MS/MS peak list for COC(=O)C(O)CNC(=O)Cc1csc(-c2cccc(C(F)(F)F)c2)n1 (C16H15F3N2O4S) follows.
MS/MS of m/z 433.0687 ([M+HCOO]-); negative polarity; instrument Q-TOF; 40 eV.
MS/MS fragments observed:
  m=84.008 i=0.11
  m=242.025 i=0.15
  m=268.006 i=0.09
  m=282.020 i=0.07
  m=297.032 i=0.14
  m=309.029 i=0.05
  m=327.042 i=1.00
CCS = 200.0
